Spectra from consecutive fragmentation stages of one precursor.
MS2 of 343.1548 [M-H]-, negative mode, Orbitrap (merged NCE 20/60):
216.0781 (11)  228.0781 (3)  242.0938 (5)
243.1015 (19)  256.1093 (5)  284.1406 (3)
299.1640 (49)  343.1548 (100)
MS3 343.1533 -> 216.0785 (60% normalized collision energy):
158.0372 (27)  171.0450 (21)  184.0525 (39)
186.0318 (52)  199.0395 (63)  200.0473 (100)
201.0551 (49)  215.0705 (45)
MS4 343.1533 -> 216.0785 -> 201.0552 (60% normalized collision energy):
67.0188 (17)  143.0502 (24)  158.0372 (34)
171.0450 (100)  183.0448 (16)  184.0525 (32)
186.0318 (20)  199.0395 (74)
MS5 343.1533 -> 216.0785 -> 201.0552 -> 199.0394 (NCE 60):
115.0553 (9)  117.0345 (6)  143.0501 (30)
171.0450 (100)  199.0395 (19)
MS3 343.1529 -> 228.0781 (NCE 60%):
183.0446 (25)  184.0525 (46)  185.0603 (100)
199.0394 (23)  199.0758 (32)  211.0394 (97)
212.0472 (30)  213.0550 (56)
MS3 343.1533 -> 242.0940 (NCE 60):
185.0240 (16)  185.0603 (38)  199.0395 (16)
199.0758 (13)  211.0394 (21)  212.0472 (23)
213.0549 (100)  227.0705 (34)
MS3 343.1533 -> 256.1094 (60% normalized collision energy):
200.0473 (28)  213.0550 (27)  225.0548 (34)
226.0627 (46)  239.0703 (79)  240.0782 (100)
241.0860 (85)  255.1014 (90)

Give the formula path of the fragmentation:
C20H23O5- -(C7H11O2)-> C13H12O3- -(CH3)-> C12H9O3- -(H2)-> C12H7O3-
C20H23O5- -(C6H11O2)-> C14H12O3-
C20H23O5- -(C5H9O2)-> C15H14O3-
C20H23O5- -(C4H7O2)-> C16H16O3-
{"formula": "C20H24O5", "smiles": "CC(C)c1cc2c(c(O)c1O)C13CCCC(C)(C)C1C(OC3=O)C2=O", "name": "Galdosol"}
